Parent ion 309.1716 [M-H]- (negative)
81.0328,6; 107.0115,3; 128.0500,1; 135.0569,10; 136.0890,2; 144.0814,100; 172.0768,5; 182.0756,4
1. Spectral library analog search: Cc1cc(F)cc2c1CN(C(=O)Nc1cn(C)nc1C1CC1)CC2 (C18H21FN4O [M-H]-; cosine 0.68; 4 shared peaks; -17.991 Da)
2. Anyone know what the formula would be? C18H22N4O
3. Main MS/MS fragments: 172.0768 C11H10NO-, 144.0814 C10H10N-, 135.0569 C7H7N2O-, 81.0328 C5H5O-
4. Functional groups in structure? urea; benzene ring; pyrazole
5. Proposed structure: CCC1c2ccccc2CN1C(=O)Nc1cnn(CC2CC2)c1
6. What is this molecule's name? N-[1-(cyclopropylmethyl)-1H-pyrazol-4-yl]-1-ethyl-2,3-dihydro-1H-isoindole-2-carboxamide
7. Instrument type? Bruker timsTOF Pro 2
8. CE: 40 eV
9. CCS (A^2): 185.6
